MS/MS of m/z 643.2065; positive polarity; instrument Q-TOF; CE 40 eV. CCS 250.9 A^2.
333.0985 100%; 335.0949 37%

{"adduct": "[2M+Na]+", "formula": "C15H19ClN2O3"}
